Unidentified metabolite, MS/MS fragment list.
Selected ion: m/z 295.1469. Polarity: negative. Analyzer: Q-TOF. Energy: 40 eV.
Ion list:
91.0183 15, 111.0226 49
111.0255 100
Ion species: [M-H]-
Which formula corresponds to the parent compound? C15H21FN2O3
Please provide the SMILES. CCC(CNC(=O)C(C)NC(C)=O)Oc1cccc(F)c1
